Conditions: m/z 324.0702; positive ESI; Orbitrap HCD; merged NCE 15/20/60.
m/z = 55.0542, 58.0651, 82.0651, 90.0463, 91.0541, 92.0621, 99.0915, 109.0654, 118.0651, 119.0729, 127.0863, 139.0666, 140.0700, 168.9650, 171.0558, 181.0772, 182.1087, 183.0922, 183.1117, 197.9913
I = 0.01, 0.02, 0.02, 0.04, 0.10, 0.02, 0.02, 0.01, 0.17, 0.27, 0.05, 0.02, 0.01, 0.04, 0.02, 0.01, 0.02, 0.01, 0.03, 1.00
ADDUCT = [M+H]+
FORMULA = C14H18BrN3O
SMILES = Cc1ccc(NCc2nc(CC(C)C)no2)cc1Br
